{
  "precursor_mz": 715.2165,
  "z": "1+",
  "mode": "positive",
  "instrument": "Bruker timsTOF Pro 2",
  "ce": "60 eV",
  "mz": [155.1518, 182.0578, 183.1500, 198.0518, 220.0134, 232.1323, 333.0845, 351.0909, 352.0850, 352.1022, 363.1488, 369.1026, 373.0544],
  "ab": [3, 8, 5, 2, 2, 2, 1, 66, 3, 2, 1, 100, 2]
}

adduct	[2M+Na]+
formula	C18H16F2N2O3
fragments	182.0578 C10H9NNaO+
rdbe	11
smiles	O=C(NCC(=O)N1CCCc2cccc(O)c21)c1ccc(F)cc1F
name	2,4-difluoro-N-[2-(8-hydroxy-1,2,3,4-tetrahydroquinolin-1-yl)-2-oxoethyl]benzamide
